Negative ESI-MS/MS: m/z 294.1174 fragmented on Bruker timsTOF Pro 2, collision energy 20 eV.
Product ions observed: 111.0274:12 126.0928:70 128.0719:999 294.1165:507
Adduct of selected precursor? [M-H]-. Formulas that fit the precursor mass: C15H21NO3S (+1.6 ppm), C12H20ClF2N3O (-5.5 ppm), C15H18FNO4 (+9.1 ppm), C12H23Cl2N3O (+9.7 ppm), C12H25NO3S2 (-9.9 ppm); 22 CHNOPSFCl formulas within 10 ppm. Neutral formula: C15H21NO3S. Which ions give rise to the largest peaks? 128.0719 C6H10NO2-; 126.0928 C7H12NO-. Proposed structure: C1CCC(C(=O)O)N(C(=O)CCCc2ccc(C)s2)C1.
